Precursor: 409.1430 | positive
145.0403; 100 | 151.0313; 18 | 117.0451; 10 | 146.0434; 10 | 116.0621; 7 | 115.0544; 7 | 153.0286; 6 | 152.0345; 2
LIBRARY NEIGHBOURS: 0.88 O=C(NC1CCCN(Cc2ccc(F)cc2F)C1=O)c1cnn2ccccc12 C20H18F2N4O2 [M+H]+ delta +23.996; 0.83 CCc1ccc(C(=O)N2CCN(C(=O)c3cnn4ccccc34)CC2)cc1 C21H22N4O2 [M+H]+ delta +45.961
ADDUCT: [M+H]+
FORMULA: C22H21ClN4O2
SMILES: O=C(c1ccc2[nH]cnc2c1)N1CCN(C(=O)C2(c3cccc(Cl)c3)CC2)CC1
NAME: 5-{4-[1-(3-chlorophenyl)cyclopropanecarbonyl]piperazine-1-carbonyl}-1H-1,3-benzodiazole
INSTRUMENT: Bruker timsTOF Pro 2
COLLISION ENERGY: 40 eV
CCS: 191.7
